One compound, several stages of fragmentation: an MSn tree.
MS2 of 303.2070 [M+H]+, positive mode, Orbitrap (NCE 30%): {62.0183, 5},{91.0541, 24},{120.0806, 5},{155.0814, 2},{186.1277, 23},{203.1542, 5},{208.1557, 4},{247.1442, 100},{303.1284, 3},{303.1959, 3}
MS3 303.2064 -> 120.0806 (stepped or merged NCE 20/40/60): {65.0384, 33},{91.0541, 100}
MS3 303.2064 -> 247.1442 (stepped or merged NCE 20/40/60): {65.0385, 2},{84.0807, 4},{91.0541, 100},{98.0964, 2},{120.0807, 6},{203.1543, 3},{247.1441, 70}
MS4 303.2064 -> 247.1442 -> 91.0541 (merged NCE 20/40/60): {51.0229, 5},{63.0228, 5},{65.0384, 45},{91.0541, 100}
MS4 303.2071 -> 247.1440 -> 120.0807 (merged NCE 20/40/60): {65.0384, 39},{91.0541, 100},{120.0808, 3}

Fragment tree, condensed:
C18H27N2O2+ -(C10H17NO2)-> C8H10N+
C18H27N2O2+ -(C4H8)-> C14H19N2O2+ -(C7H12N2O2)-> C7H7+
C18H27N2O2+ -(C4H8)-> C14H19N2O2+ -(C6H9NO2)-> C8H10N+
Empirical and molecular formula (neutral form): C18H26N2O2. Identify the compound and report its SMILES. CC(C)(C)OC(=O)N1CCCC12CN(Cc1ccccc1)C2.
